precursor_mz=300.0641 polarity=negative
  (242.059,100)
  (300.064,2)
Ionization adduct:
[M-H]-
Give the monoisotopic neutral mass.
301.0717
Which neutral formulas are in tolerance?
C13H16ClNO5 (-1.1 ppm), C7H8F5N7O (+1.1 ppm), C8H17Cl2N5O3 (+1.8 ppm), C9H17FNO7P (-4.3 ppm), C10H7F4N7 (+4.9 ppm); 25 CHNOPSFCl formulas within 5 ppm
Determine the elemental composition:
C13H16ClNO5
Can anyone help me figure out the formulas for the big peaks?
242.059 C11H13ClNO3-
RDBE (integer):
6
What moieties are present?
carboxylic acid; amide; methoxy; benzene ring; aryl chloride
What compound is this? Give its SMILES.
COC(C)(C)C(=O)Nc1ccc(OCC(=O)O)c(Cl)c1
MS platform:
Orbitrap ID-X
CE:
NCE 20
